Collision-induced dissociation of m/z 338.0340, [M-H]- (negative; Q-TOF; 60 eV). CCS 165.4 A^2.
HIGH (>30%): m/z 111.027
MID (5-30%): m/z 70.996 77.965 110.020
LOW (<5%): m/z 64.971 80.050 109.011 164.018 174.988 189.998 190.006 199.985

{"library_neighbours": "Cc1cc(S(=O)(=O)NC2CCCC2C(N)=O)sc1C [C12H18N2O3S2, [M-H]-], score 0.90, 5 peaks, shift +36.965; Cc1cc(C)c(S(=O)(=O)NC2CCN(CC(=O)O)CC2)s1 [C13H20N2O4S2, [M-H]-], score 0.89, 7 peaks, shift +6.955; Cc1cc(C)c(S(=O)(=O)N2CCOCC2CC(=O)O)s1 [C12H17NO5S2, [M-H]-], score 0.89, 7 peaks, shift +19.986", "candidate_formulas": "C12H15F2NO4S2 (+0.6 ppm), C8H15F2NO9S (-6.7 ppm), C14H14ClN3O3S (-9.3 ppm), C17H9NO7 (+10.0 ppm); 104 CHNOPSFCl formulas within 10 ppm", "formula": "C12H15F2NO4S2", "fragments": "111.027 C6H7S-; 110.020 C6H6S-; 77.965 NO2S-", "smiles": "Cc1cc(C)c(S(=O)(=O)N2CCC(F)(F)C(C(=O)O)C2)s1"}
